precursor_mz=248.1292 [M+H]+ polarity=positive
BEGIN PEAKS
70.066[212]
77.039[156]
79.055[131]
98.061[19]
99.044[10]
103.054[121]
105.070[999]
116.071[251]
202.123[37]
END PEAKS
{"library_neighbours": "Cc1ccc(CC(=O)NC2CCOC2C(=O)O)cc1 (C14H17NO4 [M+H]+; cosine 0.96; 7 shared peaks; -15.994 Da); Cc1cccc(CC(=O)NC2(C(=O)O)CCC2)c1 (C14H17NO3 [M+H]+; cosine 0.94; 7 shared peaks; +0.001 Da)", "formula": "C14H17NO3", "rdbe": "7", "smiles": "Cc1ccc(CC(=O)NC2(C(=O)O)CCC2)cc1", "instrument": "Bruker timsTOF Pro 2", "collision_energy": "20/40/60 eV combined", "ccs": "232.7"}
